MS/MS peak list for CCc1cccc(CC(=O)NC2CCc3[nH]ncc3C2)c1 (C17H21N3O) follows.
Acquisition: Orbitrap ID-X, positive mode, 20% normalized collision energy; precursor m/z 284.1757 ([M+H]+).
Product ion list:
- s (>30%): 121.0755 [C7H9N2+] / 138.1021 [C7H12N3+] / 284.1758 [C17H22N3O+]
- m (5-30%): 119.0851 [C9H11+]
- w (<5%): 164.1066 [C10H14NO+]
